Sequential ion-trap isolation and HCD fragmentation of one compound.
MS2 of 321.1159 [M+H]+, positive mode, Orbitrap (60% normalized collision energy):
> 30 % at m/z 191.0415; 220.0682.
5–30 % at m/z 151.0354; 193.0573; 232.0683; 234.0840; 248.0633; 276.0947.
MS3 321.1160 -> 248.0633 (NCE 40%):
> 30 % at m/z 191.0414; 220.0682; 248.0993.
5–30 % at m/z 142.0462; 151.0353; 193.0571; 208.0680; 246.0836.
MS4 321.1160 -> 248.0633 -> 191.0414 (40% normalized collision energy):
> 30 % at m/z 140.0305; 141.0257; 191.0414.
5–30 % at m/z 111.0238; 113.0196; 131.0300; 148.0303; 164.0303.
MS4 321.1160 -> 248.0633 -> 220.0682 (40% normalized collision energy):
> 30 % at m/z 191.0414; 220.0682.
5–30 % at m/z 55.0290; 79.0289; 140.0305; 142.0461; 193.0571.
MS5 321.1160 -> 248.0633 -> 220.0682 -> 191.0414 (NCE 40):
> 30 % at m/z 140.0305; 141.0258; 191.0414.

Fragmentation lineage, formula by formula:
C15H15F2N4O2+ -(C3H7NO)-> C12H8F2N3O+ -(C2H3NO)-> C10H5F2N2+
C15H15F2N4O2+ -(C3H7NO)-> C12H8F2N3O+ -(CO)-> C11H8F2N3+ -(CH3N)-> C10H5F2N2+
FORMULA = C15H14F2N4O2
SMILES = NC(=O)C1CN(c2ccc(-c3c(F)cccc3F)nn2)CCO1
